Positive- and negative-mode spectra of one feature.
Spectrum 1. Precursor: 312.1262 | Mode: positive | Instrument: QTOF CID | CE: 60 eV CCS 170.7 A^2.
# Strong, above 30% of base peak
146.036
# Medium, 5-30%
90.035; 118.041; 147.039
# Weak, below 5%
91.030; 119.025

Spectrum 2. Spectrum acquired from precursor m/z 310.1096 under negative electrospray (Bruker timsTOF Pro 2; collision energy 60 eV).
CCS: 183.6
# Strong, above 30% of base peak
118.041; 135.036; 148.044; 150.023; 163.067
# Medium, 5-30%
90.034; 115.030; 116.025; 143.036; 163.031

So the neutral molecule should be 311.1189 from 312.1262 as [M+H]+, 311.1169 from 310.1096 as [M-H]-.
{"formula": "C16H14FN5O", "fragments": "from the [M-H]- precursor, 163.067 C9H8FN2-, 148.044 C8H5FN2-, 143.036 C7H3N4-, 135.036 C7H4FN2-, 118.041 C6H4N3-", "smiles": "O=C(Nc1c(F)cccc1NC1CC1)c1cnn2ncccc12", "name": "N-[2-(cyclopropylamino)-6-fluorophenyl]pyrazolo[1,5-b]pyridazine-3-carboxamide"}
